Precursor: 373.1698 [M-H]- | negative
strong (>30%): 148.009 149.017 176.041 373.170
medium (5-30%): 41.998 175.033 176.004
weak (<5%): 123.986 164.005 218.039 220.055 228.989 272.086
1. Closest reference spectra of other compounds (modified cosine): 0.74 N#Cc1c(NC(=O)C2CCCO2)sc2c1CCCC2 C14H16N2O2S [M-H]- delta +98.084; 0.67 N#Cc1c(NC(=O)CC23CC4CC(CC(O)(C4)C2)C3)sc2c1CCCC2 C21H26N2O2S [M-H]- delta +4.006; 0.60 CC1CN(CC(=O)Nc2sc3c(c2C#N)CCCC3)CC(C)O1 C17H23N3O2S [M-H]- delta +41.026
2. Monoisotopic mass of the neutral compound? 374.1776
3. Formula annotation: C19H26N4O2S
4. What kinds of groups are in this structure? amide, tertiary amine, morpholine, thiophene, pyrazole
5. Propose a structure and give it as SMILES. N(C(=O)c1ccc(-c2ccn[nH]2)s1)C(C)C1(N2CCOCC2)CCCC1
6. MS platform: Orbitrap ID-X
7. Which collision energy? 45% (normalized)
